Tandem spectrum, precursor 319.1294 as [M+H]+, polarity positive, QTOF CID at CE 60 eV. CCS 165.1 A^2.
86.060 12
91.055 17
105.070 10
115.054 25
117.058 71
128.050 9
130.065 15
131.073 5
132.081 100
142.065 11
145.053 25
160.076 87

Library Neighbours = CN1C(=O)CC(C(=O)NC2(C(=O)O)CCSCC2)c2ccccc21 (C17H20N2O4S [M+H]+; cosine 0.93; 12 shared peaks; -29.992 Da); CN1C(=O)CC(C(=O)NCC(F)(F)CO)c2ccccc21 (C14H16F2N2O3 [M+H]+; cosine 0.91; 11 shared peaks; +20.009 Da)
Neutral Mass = 318.1216
Formula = C16H18N2O5
Fragments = 160.076 C10H10NO+; 132.081 C9H10N+; 117.058 C8H7N+
Name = 4-(1-methyl-2-oxo-1,2,3,4-tetrahydroquinoline-4-carbonyl)morpholine-3-carboxylic acid
Smiles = CN1C(=O)CC(C(=O)N2CCOCC2C(=O)O)c2ccccc21
